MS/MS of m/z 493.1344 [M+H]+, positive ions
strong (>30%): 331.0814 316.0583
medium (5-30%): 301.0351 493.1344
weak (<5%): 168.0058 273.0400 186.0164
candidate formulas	C23H24O12 (+0.7 ppm), C23H29ClF3O2PS (+1.0 ppm), C17H31ClFN2O7PS (+1.8 ppm); 237 CHNOPSFCl formulas within 5 ppm
formula	C23H24O12
fragments	331.0814 C17H15O7+, 316.0583 C16H12O7+, 301.0351 C15H9O7+
rdbe	12
class	Flavonoids / Flavonoid glycosides
np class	Shikimates and Phenylpropanoids / Flavonoids
groups	phenol; alcohol; methoxy; glycoside; benzene ring
smiles	COc1cc(-c2cc(=O)c3c(O)c(OC)c(OC4OC(CO)C(O)C(O)C4O)cc3o2)ccc1O
name	jaceoside
reported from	Centaurea virgata, Centaurea kilaea, Centaurea jacea, Centaurea inermis
instrument	Orbitrap ID-X
collision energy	merged NCE 15/20/60
